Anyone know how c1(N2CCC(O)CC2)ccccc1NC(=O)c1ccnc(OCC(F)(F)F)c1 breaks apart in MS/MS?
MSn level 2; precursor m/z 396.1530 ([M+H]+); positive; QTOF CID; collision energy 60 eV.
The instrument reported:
ProductMz I
101.0204 26
118.0533 34
119.0612 58
131.0621 18
132.0690 18
133.0768 38
145.0770 31
149.0219 29
169.0768 76
173.1082 100
176.0326 72
204.0281 48
Collision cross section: 195.2
